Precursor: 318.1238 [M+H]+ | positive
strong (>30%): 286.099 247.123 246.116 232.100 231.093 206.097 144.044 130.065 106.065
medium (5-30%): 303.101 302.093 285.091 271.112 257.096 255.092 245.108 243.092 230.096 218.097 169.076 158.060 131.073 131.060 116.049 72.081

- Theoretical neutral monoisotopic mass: 317.1164
- Best-fit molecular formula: C19H15N3O2
- Diagnostic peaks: 130.065 = indolylmethyl (quinolinium)
- What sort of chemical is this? Organoheterocyclic compounds > Indoles and derivatives > N-alkylindoles
- Library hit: CP21R7
- Proposed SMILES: Cn1cc(C2=C(c3cccc(N)c3)C(=O)NC2=O)c2ccccc21
- Instrument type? Orbitrap ID-X
- Collision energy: NCE 60%
